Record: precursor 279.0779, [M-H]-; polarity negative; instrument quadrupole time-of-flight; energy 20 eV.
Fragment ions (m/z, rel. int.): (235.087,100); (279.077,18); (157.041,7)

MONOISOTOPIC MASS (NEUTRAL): 280.0848. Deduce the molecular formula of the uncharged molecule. C16H12N2O3. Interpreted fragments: 235.087 C15H11N2O-, 157.041 C9H5N2O-. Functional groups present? carboxylic acid; amide; benzene ring; indole. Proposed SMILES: c1c(NC(=O)c2cccc(C(=O)O)c2)ccc2[nH]ccc12.
